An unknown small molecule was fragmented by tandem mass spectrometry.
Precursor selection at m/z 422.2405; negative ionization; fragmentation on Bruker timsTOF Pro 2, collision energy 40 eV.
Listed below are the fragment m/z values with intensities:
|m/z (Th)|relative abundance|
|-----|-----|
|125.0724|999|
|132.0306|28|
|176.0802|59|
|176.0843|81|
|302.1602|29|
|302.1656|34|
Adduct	[M+HCOO]-
Formula	C19H31N5O3
Smiles	C(=O)(NCc1cccnc1N(C)C)N1CCCC(NC(=O)OC(C)(C)C)C1
